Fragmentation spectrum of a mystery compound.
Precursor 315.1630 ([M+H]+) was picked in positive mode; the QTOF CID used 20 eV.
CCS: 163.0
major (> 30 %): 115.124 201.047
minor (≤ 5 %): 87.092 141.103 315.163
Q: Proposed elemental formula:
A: C14H20F2N4O2
Q: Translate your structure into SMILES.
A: CN1CCCN(C(=O)Nc2cccc(OCC(F)F)n2)CC1
